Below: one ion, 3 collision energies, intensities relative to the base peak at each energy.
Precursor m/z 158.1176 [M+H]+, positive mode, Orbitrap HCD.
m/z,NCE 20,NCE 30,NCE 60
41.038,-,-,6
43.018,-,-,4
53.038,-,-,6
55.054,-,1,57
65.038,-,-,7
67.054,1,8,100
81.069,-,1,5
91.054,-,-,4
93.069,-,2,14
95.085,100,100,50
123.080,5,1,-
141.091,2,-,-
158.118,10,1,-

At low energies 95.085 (C7H11+) dominates the spectrum; 67.054 (C5H7+) does so at high energies.
1. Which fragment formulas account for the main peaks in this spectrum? 95.085 C7H11+, 93.069 C7H9+, 67.054 C5H7+, 55.054 C4H7+
2. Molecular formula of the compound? C8H15NO2
3. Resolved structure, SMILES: NCC1CCC(C(=O)O)CC1
4. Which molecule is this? tranexamic acid
